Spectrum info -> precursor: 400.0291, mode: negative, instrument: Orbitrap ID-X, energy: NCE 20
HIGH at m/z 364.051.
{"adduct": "[M+Cl]-", "formula": "C16H16ClN3O3S", "precursor_ion": "C16H16Cl2N3O3S-", "neutral_losses": "ClH (hydrogen chloride) to 364.051", "class": "Benzenoids > Benzene and substituted derivatives > Benzenesulfonamides", "groups": "amide; aniline nitrogen; sulfonamide; benzene ring; aryl chloride", "smiles": "c1ccc2c(c1)N(NC(=O)c1ccc(Cl)c(S(N)(=O)=O)c1)C(C)C2", "name": "Indapamide"}
